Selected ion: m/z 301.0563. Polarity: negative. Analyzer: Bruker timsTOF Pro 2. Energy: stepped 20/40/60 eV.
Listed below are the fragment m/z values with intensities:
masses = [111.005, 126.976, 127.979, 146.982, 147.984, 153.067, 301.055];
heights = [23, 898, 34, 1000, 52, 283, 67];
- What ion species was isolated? [M-H]-
- Computed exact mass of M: 302.0634
- Parent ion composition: C13H12ClF2N2O2-
- Major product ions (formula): 153.067 C7H9N2O2-, 146.982 C6H2ClF2-, 126.976 C6HClF-
- The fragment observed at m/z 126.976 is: C6HClF-
- What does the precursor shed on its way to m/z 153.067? C6H3ClF2
- Which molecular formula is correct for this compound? C13H13ClF2N2O2
- RDB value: 7
- Which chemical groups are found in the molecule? amide; lactam; benzene ring; aryl fluoride; aryl chloride
- What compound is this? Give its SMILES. O=C1CCCC(CNC(=O)c2cc(F)c(Cl)cc2F)N1
